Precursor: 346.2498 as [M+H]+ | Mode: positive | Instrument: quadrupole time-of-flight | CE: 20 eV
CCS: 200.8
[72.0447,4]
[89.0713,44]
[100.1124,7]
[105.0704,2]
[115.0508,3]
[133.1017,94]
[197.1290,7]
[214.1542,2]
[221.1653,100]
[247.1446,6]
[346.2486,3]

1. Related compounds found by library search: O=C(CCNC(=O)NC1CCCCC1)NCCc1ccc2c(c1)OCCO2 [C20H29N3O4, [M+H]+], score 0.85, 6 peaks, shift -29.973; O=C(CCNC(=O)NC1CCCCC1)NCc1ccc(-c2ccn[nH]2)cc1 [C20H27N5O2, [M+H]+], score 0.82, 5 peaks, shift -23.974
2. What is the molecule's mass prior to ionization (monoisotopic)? 345.2416
3. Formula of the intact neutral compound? C20H31N3O2
4. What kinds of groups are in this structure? amide, urea, benzene ring
5. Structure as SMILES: CCc1ccc(C(C)NC(=O)CCNC(=O)NC2CCCCC2)cc1
